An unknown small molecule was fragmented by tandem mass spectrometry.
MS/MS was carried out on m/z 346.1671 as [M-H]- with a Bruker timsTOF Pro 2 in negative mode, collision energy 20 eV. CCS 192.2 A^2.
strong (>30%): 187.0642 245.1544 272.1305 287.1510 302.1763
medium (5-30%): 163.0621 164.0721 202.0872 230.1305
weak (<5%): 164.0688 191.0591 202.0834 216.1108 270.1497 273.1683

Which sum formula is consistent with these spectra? C19H25NO5
Identify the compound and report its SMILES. c1c(OC)ccc(CN(C)C(=O)C2(C(=O)O)CC3(CCC3)C2)c1OC
